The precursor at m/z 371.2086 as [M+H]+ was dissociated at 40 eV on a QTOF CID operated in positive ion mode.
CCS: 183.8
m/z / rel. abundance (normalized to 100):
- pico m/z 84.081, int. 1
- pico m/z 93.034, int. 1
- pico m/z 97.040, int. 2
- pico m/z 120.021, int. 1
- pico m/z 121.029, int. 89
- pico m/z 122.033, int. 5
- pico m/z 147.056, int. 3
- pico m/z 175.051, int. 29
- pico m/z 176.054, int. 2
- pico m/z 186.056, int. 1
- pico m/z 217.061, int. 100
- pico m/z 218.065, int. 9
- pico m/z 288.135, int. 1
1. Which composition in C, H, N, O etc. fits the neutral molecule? C20H26N4O3
2. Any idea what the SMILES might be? Cc1nc(COc2ccccc2C(=O)N2CCC(NCC3CC3)CC2)no1
